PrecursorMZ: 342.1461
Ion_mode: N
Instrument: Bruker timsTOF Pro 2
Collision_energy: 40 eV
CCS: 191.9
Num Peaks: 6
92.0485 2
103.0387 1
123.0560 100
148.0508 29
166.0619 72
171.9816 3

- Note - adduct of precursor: [M+CH3COO]-
- Formulas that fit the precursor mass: C16H17N3O2 (+0.6 ppm), C11H17F4N3O (+5.2 ppm), C9H22N3O5P (+9.0 ppm); 22 CHNOPSFCl formulas within 10 ppm
- Candidate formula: C16H17N3O2
- Propose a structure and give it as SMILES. COC1Cc2ccccc2N(C(=O)c2cnc(C)cn2)C1
